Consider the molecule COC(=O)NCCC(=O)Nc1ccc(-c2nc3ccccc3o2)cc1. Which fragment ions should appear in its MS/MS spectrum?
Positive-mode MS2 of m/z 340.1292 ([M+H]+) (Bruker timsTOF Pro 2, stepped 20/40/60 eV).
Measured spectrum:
88.0399 24 C3H6NO2+
98.0241 3 C4H4NO2+
118.0529 7
130.0502 20 C5H8NO3+
194.0602 2 C13H8NO+
211.0871 100 C13H11N2O+
212.0852 17
265.0978 3 C16H13N2O2+
308.1036 3 C17H14N3O3+
340.1297 8 C18H18N3O4+
